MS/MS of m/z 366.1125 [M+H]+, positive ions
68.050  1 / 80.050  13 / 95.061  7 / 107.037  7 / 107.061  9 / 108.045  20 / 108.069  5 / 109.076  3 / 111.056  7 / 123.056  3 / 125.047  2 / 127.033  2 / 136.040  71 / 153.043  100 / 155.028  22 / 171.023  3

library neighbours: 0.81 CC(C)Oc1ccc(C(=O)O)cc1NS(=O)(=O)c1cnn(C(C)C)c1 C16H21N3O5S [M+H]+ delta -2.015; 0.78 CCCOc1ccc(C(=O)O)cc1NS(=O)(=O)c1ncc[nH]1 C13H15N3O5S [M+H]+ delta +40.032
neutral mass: 365.1045
candidate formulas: C16H19N3O5S (+1.9 ppm), C13H18ClF2N5O3 (-3.8 ppm), C12H19N3O10 (-5.0 ppm); 110 CHNOPSFCl formulas within 10 ppm
formula: C16H19N3O5S
groups: carboxylic acid; aniline nitrogen; sulfonamide; benzene ring; imidazole
smiles: CC(C)Oc1ccc(C(=O)O)cc1NS(=O)(=O)c1cnc2n1CCC2
instrument: Bruker timsTOF Pro 2
collision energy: 60 eV
ccs: 183.1
